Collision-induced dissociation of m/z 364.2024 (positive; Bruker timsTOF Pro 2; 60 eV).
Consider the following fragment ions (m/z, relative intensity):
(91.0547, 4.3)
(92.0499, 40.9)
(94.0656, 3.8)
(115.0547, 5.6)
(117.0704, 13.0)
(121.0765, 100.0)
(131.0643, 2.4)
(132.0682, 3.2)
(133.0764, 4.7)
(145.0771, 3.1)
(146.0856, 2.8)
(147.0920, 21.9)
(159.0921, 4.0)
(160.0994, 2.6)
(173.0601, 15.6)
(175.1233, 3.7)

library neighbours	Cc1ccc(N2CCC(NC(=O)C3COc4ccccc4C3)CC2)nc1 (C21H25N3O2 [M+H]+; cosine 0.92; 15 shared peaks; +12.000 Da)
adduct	[M+H]+
neutral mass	363.1947
formula	C22H25N3O2
fragments	147.0920 C9H11N2+, 121.0765 C7H9N2+, 92.0499 C6H6N+
smiles	Cc1ccc(N2CCC(NC(=O)c3cc4cc(C)c(C)cc4o3)CC2)nc1
